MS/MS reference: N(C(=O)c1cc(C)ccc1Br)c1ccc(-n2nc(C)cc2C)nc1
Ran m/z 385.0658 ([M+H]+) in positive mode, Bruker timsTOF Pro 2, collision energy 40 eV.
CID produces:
121.076 19
147.080 17
149.071 20
161.095 14
188.106 18
190.098 42
196.960 100 C8H6BrO+
215.093 18 C11H11N4O+
344.040 20
385.066 90 C18H18BrN4O+
Collision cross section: 187.6
